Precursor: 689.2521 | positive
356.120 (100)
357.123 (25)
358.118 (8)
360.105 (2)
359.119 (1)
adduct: [2M+Na]+
formula: C17H20FN3OS
precursor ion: C34H40F2N6NaO2S2+
fragments: 356.120 C17H20FN3NaOS+
instrument: Bruker timsTOF Pro 2
collision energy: 20 eV
ccs: 248.9
